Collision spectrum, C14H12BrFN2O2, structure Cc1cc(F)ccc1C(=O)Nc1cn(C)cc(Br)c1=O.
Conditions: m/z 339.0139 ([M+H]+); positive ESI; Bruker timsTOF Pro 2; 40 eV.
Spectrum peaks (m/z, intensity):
83.029,2 / 109.045,34 / 137.040,100 / 321.005,6
CCS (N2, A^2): 167.8
